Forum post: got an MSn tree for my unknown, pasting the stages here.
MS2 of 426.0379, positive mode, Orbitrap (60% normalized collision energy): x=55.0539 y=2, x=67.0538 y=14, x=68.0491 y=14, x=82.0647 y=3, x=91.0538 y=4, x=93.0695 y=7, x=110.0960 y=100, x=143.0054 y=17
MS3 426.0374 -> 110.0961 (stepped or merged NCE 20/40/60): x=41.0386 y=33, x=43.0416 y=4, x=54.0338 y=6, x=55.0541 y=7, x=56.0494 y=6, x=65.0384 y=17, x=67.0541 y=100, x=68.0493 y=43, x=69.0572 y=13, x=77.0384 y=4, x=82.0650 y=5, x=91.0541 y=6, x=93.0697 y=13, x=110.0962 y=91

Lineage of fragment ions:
C18H19BrClFN3O+ -(C11H7BrClFN2O)-> C7H12N+
Adduct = [M+H]+
Formula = C18H18BrClFN3O
Smiles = O=C(Cc1c(F)cccc1Cl)N1C2CCC1CC(n1cc(Br)cn1)C2
